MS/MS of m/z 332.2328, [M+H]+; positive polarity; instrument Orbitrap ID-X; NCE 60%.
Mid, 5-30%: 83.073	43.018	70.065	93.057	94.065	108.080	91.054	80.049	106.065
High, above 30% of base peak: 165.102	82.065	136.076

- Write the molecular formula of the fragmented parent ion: C19H30N3O2+
- What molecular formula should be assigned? C19H29N3O2
- RDBE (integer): 7
- Groups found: amide, tertiary amine, piperidine, pyrrolidine
- SMILES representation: Cc1cc(C2CCCN2CC(=O)N2CCCC3CCCCC32)no1
